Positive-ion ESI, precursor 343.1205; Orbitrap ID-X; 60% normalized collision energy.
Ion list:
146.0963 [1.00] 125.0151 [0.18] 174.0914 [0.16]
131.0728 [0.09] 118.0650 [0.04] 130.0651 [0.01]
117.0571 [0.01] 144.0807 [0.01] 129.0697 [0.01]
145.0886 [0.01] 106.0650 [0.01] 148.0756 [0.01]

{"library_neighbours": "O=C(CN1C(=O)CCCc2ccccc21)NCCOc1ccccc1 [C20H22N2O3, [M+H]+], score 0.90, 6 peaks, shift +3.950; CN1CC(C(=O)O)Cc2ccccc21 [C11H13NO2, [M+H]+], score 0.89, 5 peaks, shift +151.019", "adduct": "[M+H]+", "neutral_mass": "342.1135", "candidate_formulas": "C14H24F2O3S2 (-0.8 ppm), C10H15FN10OS (-0.8 ppm), C19H19ClN2O2 (-0.8 ppm), C12H18F4N4OS (-1.5 ppm), C11H16FN8O2P (+4.2 ppm); 36 CHNOPSFCl formulas within 5 ppm", "formula": "C19H19ClN2O2", "fragments": "174.0914 C11H12NO+, 146.0963 C10H12N+, 125.0151 C7H6Cl+", "rdbe": "11", "smiles": "CC1(C)C(=O)N(CC(=O)NCc2ccccc2Cl)c2ccccc21", "name": "N-[(2-CHLOROPHENYL)METHYL]-2-(3,3-DIMETHYL-2-OXO-2,3-DIHYDRO-1H-INDOL-1-YL)ACETAMIDE"}
